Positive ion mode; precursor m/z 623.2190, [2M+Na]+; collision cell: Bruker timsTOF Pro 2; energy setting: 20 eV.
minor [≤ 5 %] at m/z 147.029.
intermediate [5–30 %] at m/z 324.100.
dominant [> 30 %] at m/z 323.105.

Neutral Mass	300.1135
Formula	C14H13FN6O
